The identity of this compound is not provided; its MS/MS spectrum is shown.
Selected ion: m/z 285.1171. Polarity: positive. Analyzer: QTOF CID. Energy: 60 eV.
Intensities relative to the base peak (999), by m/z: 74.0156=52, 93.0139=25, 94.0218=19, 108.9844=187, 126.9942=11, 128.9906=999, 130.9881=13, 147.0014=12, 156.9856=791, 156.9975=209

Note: [M+H]+ assumed; M = 285.1171 - 1.0073 = 284.1098 Da.
30 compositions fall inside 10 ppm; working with C14H18ClFN2O (+2.3 ppm; RDBE 6).
Observed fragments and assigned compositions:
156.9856 C7H3ClFO+, loss of C7H16N2
128.9906 C6H3ClF+, loss of C8H16N2O
108.9844 C6H2Cl+, loss of C8H17FN2O
74.0156 C6H2+, loss of C8H17ClFN2O
Which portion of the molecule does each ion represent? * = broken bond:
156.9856 *C(=O)c1cccc(F)c1Cl
128.9906 *c1cccc(F)c1Cl
108.9844 *c1cccc(*)c1Cl
The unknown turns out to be 2-[1-(2-chloro-3-fluorobenzoyl)piperidin-2-yl]ethan-1-amine; its formula is C14H18ClFN2O and its SMILES is c1(Cl)c(F)cccc1C(=O)N1CCCCC1CCN.
Closely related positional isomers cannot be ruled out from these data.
